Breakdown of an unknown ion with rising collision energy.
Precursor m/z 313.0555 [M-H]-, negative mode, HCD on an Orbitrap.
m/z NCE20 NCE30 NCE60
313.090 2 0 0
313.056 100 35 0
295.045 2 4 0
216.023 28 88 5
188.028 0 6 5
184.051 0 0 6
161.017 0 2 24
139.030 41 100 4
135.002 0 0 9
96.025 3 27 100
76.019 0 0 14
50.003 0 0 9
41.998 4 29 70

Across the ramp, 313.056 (C15H10FN4OS-) is the base peak at the low end and 96.025 (C5H3FN-) at the high end.
1. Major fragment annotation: 216.023 C10H6N3OS-, 161.017 C8H5N2S-, 96.025 C5H3FN-, 76.019 C5H2N-, 41.998 CNO-
2. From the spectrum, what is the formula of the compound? C15H11FN4OS
3. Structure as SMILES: O=C(NCc1nccnc1-c1ccsc1)c1cncc(F)c1
